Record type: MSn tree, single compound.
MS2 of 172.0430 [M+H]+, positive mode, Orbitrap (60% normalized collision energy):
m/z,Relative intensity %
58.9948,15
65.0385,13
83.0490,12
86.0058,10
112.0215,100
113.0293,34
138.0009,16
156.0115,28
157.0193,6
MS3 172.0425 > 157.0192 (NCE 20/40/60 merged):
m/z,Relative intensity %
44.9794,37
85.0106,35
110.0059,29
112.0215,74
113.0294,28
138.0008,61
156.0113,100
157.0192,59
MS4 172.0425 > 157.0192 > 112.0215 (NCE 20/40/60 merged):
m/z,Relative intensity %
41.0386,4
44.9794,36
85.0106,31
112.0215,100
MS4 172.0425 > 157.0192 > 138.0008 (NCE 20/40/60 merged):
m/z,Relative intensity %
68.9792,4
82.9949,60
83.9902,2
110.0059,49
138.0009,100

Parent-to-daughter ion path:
C7H10NO2S+ -(CH3)-> C6H7NO2S+ -(CHO2)-> C5H6NS+
C7H10NO2S+ -(CH3)-> C6H7NO2S+ -(H3O)-> C6H4NOS+
Which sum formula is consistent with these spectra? C7H9NO2S. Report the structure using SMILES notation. CC(C)c1ncsc1C(=O)O.
